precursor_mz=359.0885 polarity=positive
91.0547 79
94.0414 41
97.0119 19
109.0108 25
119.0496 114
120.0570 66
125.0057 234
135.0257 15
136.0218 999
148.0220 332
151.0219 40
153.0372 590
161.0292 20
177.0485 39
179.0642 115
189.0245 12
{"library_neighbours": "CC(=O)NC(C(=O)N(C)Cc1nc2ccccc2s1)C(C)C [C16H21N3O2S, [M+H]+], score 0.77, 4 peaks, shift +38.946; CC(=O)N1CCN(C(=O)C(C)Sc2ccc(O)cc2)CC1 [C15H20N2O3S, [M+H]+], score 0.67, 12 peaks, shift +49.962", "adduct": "[M+H]+", "neutral_mass": "358.0810", "formula": "C18H18N2O2S2", "fragments": "153.0372 C8H9OS+; 148.0220 C8H6NS+; 136.0218 C7H6NS+", "smiles": "CC(Sc1ccc(O)cc1)C(=O)N(C)Cc1nc2ccccc2s1", "name": "N-[(1,3-benzothiazol-2-yl)methyl]-2-[(4-hydroxyphenyl)sulfanyl]-N-methylpropanamide", "instrument": "Bruker timsTOF Pro 2", "collision_energy": "40 eV", "ccs": "175.5"}
